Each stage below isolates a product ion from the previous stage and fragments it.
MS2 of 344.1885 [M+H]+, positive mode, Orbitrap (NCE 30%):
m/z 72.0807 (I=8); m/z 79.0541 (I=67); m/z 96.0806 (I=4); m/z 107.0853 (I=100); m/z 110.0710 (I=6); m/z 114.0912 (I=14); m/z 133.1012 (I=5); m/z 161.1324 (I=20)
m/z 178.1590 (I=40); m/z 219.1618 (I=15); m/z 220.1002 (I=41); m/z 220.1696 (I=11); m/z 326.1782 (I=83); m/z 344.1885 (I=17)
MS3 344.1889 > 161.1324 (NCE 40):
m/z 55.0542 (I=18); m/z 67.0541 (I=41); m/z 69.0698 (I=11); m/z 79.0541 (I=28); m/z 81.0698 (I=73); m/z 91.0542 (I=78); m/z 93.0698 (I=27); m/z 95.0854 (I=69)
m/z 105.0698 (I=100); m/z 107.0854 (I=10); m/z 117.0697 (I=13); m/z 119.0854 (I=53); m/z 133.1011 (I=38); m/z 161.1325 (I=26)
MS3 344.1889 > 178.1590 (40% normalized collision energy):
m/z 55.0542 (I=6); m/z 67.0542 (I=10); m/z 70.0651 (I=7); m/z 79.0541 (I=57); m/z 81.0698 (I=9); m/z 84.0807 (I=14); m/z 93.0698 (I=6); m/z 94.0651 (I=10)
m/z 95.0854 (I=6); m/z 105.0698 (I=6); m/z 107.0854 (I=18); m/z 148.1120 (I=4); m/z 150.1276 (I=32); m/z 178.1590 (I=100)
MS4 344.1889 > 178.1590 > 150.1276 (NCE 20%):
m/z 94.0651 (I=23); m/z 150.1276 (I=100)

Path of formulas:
C17H30NO4S+ -(C5H13NO4S)-> C12H17+
C17H30NO4S+ -(C5H10O4S)-> C12H20N+ -(C2H4)-> C10H16N+
Anyone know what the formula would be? C17H29NO4S
Elucidated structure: CC(C)S(=O)(=O)CC(=O)N1CC(C)(C)OC2(CC3CCC2C3)C1
